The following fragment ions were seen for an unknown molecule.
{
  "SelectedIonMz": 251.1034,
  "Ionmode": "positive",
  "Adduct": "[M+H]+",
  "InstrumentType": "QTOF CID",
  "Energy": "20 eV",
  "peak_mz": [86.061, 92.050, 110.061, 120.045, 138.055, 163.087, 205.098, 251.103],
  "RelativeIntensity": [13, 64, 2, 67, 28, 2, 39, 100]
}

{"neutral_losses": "CH2O2 (formic acid (or H2O + CO)) to 205.098", "formula": "C12H14N2O4", "smiles": "Cc1cccnc1C(=O)N1CCOC(C(=O)O)C1"}
